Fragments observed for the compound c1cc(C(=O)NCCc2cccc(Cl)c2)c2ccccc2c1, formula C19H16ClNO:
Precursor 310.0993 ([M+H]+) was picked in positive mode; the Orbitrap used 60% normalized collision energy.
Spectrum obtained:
95.049 / 7 | 103.054 / 100 <C8H7+> | 104.062 / 3 <C8H8+> | 127.055 / 6 <C10H7+> | 129.070 / 12 <C10H9+> | 139.031 / 49 <C8H8Cl+> | 145.065 / 50 | 155.049 / 64 <C11H7O+> | 155.061 / 65
